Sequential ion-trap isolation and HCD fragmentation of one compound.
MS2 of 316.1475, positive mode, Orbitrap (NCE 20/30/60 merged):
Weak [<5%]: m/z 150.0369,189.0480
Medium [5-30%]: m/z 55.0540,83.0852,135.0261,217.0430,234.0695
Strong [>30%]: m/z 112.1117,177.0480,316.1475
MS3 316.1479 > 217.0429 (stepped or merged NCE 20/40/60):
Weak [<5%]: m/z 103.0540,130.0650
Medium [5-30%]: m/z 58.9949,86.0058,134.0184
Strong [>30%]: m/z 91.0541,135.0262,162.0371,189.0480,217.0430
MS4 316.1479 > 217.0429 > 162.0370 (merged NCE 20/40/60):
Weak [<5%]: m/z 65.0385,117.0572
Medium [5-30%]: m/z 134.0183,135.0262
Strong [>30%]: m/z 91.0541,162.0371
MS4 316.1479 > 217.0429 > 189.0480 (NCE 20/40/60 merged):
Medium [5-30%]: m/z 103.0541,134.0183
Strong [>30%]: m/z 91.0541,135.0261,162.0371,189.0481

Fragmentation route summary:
C17H22N3OS+ -(C6H13N)-> C11H9N2OS+ -(C2HNO)-> C9H8NS+
C17H22N3OS+ -(C6H13N)-> C11H9N2OS+ -(CO)-> C10H9N2S+
Ion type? [M+H]+. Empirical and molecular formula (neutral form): C17H21N3OS. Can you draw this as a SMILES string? O=C(CNC1CCCCC1)Nc1nc(-c2ccccc2)cs1. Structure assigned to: 2-(cyclohexylamino)-N-(4-phenyl-1,3-thiazol-2-yl)acetamide.
